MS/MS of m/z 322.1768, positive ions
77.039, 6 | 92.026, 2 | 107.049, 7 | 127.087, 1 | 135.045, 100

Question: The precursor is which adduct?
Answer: [M+H]+
Question: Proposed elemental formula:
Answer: C16H23N3O4
Question: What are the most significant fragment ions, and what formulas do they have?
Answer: 135.045 C8H7O2+; 107.049 C7H7O+; 77.039 C6H5+
Question: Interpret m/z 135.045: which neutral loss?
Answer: C8H17N3O2
Question: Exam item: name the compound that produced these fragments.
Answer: 2-({[4-(4-methoxybenzoyl)morpholin-2-yl]methyl}(methyl)amino)acetamide
Question: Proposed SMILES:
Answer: COc1ccc(C(=O)N2CCOC(CN(C)CC(N)=O)C2)cc1
Question: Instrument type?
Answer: Bruker timsTOF Pro 2
Question: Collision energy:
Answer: 40 eV
Question: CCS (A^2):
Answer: 174.7
